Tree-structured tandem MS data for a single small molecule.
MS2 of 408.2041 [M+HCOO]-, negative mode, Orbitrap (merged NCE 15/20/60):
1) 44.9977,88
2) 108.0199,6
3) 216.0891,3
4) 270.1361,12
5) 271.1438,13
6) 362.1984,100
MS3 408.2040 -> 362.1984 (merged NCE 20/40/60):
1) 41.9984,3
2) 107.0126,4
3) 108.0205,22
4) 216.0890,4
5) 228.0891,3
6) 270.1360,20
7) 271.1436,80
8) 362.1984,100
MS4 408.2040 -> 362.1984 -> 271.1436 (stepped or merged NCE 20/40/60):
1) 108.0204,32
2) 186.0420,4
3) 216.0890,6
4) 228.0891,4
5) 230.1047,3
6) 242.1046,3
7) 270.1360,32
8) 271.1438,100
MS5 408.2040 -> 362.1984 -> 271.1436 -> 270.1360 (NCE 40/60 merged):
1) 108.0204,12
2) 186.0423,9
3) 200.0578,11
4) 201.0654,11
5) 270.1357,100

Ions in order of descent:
C22H26N5O3- -(CH2O2)-> C21H24N5O- -(C7H7)-> C14H17N5O- -(H)-> C14H16N5O-
1. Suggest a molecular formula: C21H25N5O
2. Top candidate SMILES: n1(Cc2ccccc2)cc(NC(=O)c2cn(C)nc2C2CCCCC2)cn1
